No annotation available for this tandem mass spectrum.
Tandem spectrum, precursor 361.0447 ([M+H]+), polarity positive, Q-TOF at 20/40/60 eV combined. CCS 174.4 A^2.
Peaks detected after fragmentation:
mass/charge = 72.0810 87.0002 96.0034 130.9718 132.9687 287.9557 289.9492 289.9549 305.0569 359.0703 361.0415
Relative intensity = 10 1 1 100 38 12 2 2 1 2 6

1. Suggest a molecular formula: C14H17ClN2O3S2
2. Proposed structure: CCN(CC)S(=O)(=O)c1ccc(=O)n(Cc2ccc(Cl)s2)c1
3. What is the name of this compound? 1-[(5-chlorothiophen-2-yl)methyl]-N,N-diethyl-6-oxo-1,6-dihydropyridine-3-sulfonamide
